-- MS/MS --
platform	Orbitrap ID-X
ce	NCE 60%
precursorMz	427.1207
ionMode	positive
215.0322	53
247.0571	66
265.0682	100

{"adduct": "[M+Na]+", "neutral_mass": "404.1319", "formula": "C17H24O11", "class": "Prenol lipids / Terpene glycosides", "smiles": "COC(=O)C1=COC(OC2OC(CO)C(O)C(O)C2O)C2C(C)CC(=O)C12O", "name": "Hastatoside", "main_family": "Verbenaceae"}
